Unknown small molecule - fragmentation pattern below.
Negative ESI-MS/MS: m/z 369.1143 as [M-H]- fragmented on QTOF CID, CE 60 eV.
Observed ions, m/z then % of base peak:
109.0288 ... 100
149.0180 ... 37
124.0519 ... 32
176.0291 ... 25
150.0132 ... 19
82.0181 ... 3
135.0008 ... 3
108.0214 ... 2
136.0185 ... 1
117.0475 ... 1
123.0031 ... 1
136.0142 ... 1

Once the [M-H]- adduct is accounted for, M = 369.1143 + 1.0073 = 370.1216 Da.
Taking C17H18N6O2S from the 122 candidates at 10 ppm (+1.0 ppm error, RDBE 12).
Consistent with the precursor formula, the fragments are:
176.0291 C8H6N3S-, loss of C9H11N3O2
150.0132 C6H4N3S-, loss of C11H13N3O2
149.0180 C7H5N2S-, loss of C10H12N4O2
124.0519 C5H6N3O-, loss of C12H11N3OS
These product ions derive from COc1cc(NC(=O)C2CCCN(c3ncnc4sccc34)C2)ncn1, molecular formula C17H18N6O2S.
